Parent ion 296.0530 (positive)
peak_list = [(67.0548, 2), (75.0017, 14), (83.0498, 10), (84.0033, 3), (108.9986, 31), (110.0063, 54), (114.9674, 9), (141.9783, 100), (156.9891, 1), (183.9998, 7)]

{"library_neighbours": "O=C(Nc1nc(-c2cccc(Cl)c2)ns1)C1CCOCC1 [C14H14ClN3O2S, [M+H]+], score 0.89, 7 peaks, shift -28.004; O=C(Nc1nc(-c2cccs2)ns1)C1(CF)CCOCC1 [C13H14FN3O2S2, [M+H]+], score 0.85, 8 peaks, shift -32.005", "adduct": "[M+H]+", "formula": "C12H13N3O2S2", "smiles": "CC1CC(C(=O)Nc2nc(-c3ccsc3)ns2)CO1", "name": "5-methyl-N-[3-(thiophen-3-yl)-1,2,4-thiadiazol-5-yl]oxolane-3-carboxamide", "instrument": "Bruker timsTOF Pro 2", "collision_energy": "60 eV", "ccs": "166.3"}
